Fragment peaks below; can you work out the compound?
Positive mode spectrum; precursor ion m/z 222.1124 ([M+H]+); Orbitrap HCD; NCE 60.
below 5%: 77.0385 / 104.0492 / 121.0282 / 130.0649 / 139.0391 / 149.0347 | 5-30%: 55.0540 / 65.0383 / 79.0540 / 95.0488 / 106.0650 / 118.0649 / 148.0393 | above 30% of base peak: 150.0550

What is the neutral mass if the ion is [M+H]+? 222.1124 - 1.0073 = 221.1051 Da.
Tolerance 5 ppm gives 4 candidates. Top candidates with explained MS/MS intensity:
C12H15NO3 -0.3 ppm, 98%
C10H17F2NS +0.7 ppm, 22%
C7H16ClN5O +3.6 ppm, 69%
C6H16N5O2P +4.4 ppm, 97%
Coverage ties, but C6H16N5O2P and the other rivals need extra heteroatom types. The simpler C12H15NO3 is right (-0.3 ppm; RDBE 6).
With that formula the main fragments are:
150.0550 C8H8NO2+, loss of C4H8O
148.0393 C8H6NO2+, loss of C4H10O
79.0540 C6H7+, loss of C6H9NO3
65.0383 C5H5+, loss of C7H11NO3
55.0540 C4H7+, loss of C8H9NO3
Parts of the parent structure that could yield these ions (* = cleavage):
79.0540 *c1ccc(*)cc1
All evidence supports C12H15NO3 with the connectivity O=C(O)c1ccc(N2CCC(O)CC2)cc1.
